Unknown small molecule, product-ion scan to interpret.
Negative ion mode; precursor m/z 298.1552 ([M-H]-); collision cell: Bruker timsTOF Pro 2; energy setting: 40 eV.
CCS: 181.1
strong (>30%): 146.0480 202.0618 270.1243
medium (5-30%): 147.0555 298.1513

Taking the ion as [M-H]-, the neutral mass is 298.1552 + 1.0073 = 299.1625 Da.
Elemental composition C17H21N3O2 (-3.0 ppm, RDBE 9), picked from 21 formulas within 10 ppm.
What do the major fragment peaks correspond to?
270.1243 C15H16N3O2-, loss of ethylene (C2H4)
202.0618 C10H8N3O2-, loss of C7H12
147.0555 C8H7N2O-, loss of C9H13NO
146.0480 C8H6N2O-, loss of C9H14NO
Bond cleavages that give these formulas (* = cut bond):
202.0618 *CN(*)C(=O)c1ccc2[nH]c(=O)n(C)c2c1
147.0555 *c1ccc2[nH]c(=O)n(C)c2c1
146.0480 *c1ccc2[nH]c(=O)n(C)c2c1
Compound: Cn1c(=O)[nH]c2ccc(C(=O)N3CCC3C3CCCC3)cc21; Formula: C17H21N3O2
